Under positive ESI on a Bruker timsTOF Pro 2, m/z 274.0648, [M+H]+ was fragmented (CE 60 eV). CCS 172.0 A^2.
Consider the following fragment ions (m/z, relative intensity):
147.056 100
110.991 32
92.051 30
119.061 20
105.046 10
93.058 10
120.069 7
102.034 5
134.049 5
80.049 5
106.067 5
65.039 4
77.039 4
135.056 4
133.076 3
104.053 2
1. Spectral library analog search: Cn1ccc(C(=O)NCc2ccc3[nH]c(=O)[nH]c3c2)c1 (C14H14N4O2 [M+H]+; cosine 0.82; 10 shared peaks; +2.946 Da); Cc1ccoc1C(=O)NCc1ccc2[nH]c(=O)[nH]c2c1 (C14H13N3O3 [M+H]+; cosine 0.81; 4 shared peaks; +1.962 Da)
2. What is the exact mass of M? 273.0572
3. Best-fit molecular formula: C13H11N3O2S
4. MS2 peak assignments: 147.056 C8H7N2O+, 119.061 C7H7N2+, 110.991 C5H3OS+
5. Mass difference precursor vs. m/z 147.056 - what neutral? C5H5NOS
6. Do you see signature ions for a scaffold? 77.039 = phenyl
7. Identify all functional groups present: amide; benzene ring; thiophene; imidazole
8. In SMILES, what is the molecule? O=C(NCc1ccc2[nH]c(=O)[nH]c2c1)c1cccs1
9. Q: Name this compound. N-[(2-oxo-2,3-dihydro-1H-1,3-benzodiazol-5-yl)methyl]thiophene-2-carboxamide
